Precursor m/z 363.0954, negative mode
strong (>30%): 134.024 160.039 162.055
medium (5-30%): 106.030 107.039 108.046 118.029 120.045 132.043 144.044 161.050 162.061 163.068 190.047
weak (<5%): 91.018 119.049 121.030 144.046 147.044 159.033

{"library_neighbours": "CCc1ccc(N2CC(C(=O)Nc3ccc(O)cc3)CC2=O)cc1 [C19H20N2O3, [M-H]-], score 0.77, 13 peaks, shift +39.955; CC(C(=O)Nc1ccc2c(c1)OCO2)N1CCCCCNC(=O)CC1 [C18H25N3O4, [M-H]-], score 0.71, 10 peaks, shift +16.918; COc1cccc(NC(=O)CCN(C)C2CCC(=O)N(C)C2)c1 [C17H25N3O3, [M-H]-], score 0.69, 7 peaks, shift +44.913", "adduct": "[M-H]-", "neutral_mass": "364.1035", "formula": "C18H15F3N2O3", "fragments": "190.047 C11H6F2N-; 162.055 C9H8NO2-; 160.039 C7H5F3N-; 144.044 C9H6NO-; 134.024 C7H4NO2-; 120.045 C7H6NO-; 118.029 C7H4NO-; 106.030 C6H4NO-", "smiles": "c1(NC(=O)C2CC(=O)N(c3cccc(C(F)(F)F)c3)C2)ccc(O)cc1", "name": "N-(4-hydroxyphenyl)-5-oxo-1-[3-(trifluoromethyl)phenyl]pyrrolidine-3-carboxamide", "instrument": "Bruker timsTOF Pro 2", "collision_energy": "60 eV", "ccs": "186.0"}
